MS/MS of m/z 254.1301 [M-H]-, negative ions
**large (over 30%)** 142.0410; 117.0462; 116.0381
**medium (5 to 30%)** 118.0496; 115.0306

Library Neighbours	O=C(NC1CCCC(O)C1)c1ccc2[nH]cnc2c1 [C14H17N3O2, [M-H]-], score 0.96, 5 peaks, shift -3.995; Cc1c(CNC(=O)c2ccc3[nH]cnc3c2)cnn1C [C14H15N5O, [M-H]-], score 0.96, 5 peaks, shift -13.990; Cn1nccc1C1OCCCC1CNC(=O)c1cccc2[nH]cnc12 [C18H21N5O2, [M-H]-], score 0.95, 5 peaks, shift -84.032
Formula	C15H17N3O
Precursor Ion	C15H16N3O-
Fragments	142.0410 C8H4N3-, 117.0462 C7H5N2-, 116.0381 C7H4N2-
Groups	amide; pyridine
Smiles	O=C(NCC1(C2CC2)CC1)c1c[nH]c2cccnc12
Name	N-({[1,1'-bi(cyclopropane)]-1-yl}methyl)-1H-pyrrolo[3,2-b]pyridine-3-carboxamide
Instrument	Bruker timsTOF Pro 2
Collision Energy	60 eV
Ccs	163.2
